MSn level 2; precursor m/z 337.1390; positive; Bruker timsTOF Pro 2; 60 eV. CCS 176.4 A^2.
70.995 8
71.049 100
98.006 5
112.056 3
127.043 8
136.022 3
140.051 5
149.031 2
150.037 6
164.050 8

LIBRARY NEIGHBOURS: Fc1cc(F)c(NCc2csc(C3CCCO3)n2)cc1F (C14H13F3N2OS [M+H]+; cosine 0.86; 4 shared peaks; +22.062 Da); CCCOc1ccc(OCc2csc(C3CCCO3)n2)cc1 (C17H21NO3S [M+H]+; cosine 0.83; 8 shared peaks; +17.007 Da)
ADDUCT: [M+H]+
FORMULA: C17H21FN2O2S
SMILES: CC(C)Oc1ccc(F)cc1NCc1csc(C2CCCO2)n1
NAME: 5-fluoro-N-{[2-(oxolan-2-yl)-1,3-thiazol-4-yl]methyl}-2-(propan-2-yloxy)aniline
